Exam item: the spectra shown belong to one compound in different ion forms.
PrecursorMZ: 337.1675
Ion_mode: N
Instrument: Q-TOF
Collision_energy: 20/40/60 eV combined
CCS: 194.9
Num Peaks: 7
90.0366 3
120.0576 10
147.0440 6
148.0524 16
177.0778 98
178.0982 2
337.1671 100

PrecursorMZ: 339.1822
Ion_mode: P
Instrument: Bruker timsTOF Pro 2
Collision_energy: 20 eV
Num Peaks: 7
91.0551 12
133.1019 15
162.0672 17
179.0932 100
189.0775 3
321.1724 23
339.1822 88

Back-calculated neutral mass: 338.1748 from 337.1675 as [M-H]-, 338.1749 from 339.1822 as [M+H]+.
Formula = C19H22N4O2
Fragments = from the [M-H]- precursor, 177.0778 C8H9N4O-; 148.0524 C7H6N3O-; 120.0576 C6H6N3-
Smiles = CCCC(C(=O)NCCc1nnc(-c2ccco2)[nH]1)c1ccccc1
